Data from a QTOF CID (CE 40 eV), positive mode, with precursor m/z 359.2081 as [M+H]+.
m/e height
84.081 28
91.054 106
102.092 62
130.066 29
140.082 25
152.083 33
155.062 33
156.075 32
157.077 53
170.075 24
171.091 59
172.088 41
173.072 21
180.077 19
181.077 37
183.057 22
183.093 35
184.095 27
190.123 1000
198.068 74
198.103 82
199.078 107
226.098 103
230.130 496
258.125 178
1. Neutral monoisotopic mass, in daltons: 358.2005
2. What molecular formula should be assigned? C19H26N4O3
3. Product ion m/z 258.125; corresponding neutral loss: C5H11NO
4. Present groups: amide, alcohol, methoxy, tertiary amine, benzene ring, piperidine, pyrazole
5. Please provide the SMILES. COCCn1cc(NC(=O)C(c2ccccc2)N2CCC(O)CC2)cn1
